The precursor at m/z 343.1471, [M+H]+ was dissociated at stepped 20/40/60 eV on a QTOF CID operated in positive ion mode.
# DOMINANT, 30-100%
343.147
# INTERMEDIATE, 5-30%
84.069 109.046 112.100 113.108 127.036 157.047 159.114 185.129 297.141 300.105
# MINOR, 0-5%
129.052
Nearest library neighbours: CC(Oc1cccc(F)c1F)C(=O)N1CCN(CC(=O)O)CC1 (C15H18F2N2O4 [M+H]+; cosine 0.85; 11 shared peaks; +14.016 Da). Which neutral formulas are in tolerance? C13H21F3N2O5 (-1.3 ppm), C16H20F2N2O4 (+2.1 ppm), C27H18 (-3.0 ppm), C15H28ClFO3S (-9.8 ppm); 66 CHNOPSFCl formulas within 10 ppm. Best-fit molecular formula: C16H20F2N2O4. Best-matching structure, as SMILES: CC(Oc1cccc(F)c1F)C(=O)N1CCN(C(C)C(=O)O)CC1.
